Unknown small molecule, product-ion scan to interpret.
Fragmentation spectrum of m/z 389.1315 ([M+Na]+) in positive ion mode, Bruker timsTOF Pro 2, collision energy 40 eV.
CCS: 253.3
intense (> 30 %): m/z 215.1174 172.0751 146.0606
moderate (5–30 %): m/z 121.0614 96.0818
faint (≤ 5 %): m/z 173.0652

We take [M+Na]+, so the intact neutral weighs 389.1315 - 22.9892 = 366.1423 Da.
95 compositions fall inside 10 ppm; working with C16H17F3N6O (+1.9 ppm; RDBE 10).
Fragment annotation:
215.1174 C13H15N2O+, loss of C3H2F3N4Na
172.0751 C11H10NO+, loss of C5H7F3N5Na
146.0606 C9H8NO+, loss of C7H9F3N5Na
96.0818 C6H10N+, loss of C10H7F3N5NaO
Possible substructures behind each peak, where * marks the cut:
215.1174 *CN1CCCC(c2nc3ccccc3o2)C1
96.0818 *CN1CCCC(*)C1
Correct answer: C1C(c2nc3ccccc3o2)CCCN1Cc1nnnn1CC(F)(F)F with formula C16H17F3N6O
